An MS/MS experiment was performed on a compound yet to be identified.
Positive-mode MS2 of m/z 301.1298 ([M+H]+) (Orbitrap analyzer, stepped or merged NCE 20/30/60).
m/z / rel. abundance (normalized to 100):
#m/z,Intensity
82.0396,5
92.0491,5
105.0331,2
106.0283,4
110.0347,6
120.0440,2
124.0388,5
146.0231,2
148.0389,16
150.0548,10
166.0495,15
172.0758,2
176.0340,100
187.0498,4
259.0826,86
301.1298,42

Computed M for [M+H]+: 301.1298 - 1.0073 = 300.1225
17 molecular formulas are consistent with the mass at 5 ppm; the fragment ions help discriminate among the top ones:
C15H16N4O3 +0.9 ppm, 100%
C10H17ClN8O +3.8 ppm, 100%
C9H17N8O2P +4.4 ppm, 100%
Equal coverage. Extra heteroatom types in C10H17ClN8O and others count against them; C15H16N4O3 stands (+0.9 ppm, RDBE 10).
Major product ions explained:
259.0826 C12H11N4O3+, loss of propene (C3H6)
176.0340 C9H6NO3+, loss of C6H11N3
150.0548 C8H8NO2+, loss of C7H9N3O
148.0389 C8H6NO2+, loss of C7H11N3O
110.0347 C4H4N3O+, loss of C11H13NO2
Cleaved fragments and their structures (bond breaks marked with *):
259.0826 *n1cc(NC(=O)c2ccc3c(c2)NC(=O)CO3)cn1
176.0340 *C(=O)c1ccc2c(c1)NC(=O)CO2
150.0548 *c1ccc2c(c1)NC(=O)CO2
148.0389 *c1ccc2c(c1)NC(=O)CO2
Assigned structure CC(C)n1cc(NC(=O)c2ccc3c(c2)NC(=O)CO3)cn1; molecular formula C15H16N4O3.
